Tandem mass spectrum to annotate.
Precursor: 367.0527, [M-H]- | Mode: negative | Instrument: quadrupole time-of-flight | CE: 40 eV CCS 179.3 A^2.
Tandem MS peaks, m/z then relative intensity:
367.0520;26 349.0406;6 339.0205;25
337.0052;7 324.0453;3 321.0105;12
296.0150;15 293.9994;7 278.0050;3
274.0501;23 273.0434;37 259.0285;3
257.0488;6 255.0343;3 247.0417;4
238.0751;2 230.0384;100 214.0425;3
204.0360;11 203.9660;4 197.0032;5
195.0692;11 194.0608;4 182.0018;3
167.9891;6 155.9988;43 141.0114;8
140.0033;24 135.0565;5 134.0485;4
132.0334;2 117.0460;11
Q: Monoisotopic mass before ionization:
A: 368.0598
Q: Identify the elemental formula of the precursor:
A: C16H16ClN2O4S-
Q: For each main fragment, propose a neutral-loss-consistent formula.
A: 339.0205 C14H12ClN2O4S-; 321.0105 C14H10ClN2O3S-; 296.0150 C13H11ClNO3S-
Q: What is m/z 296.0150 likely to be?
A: C13H11ClNO3S-
Q: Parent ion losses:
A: C2H4 (ethylene) to 339.0205; C2H6O (ethanol) to 321.0105
Q: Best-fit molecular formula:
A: C16H17ClN2O4S
Q: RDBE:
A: 9
Q: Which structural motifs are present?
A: amide, aniline nitrogen, sulfonamide, benzene ring, aryl chloride
Q: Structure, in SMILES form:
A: CCOc1cc(C)c(Cl)cc1S(=O)(=O)Nc1ccccc1C(N)=O
